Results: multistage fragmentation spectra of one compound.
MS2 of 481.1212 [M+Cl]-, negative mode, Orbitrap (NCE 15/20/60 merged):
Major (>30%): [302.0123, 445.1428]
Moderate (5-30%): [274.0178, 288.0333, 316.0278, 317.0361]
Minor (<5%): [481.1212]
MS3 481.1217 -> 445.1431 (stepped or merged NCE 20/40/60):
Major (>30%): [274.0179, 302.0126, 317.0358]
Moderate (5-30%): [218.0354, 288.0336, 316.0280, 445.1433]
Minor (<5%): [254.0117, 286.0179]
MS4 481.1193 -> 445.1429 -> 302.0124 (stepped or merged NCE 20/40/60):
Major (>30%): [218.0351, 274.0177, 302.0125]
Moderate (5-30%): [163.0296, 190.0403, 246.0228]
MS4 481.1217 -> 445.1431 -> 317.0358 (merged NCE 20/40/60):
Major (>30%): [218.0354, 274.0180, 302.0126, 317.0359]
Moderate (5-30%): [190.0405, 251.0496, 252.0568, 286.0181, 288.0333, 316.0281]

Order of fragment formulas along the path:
C22H24Cl2FN4O3- -(ClH)-> C22H23ClFN4O3-
{"formula": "C22H24ClFN4O3", "name": "Gefitinib", "smiles": "COc1cc2ncnc(Nc3ccc(F)c(Cl)c3)c2cc1OCCCN1CCOCC1"}
